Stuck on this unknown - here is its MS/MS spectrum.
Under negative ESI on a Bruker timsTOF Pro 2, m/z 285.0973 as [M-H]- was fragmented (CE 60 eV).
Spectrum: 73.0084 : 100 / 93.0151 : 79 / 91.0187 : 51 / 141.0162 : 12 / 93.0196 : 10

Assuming [M-H]-, what neutral mass results? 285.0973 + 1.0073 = 286.1046 Da.
Taking C12H13F3N4O from the 33 candidates at 10 ppm (+1.5 ppm error, RDBE 7).
What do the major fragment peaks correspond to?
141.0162 C7H3F2O-, loss of C5H9FN4
93.0196 C3HN4-, loss of C9H11F3O
93.0151 C6H2F-, loss of C6H10F2N4O
91.0187 C6H3O-, loss of C6H9F3N4
73.0084 C6H-, loss of C6H11F3N4O
Structural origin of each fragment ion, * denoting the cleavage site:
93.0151 *c1ccc(*)c(F)c1
Compound: N-{[4-(difluoromethoxy)-3-fluorophenyl]methyl}-1,3-dimethyl-1H-1,2,4-triazol-5-amine. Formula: C12H13F3N4O. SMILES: O(c1ccc(CNc2nc(C)nn2C)cc1F)C(F)F.
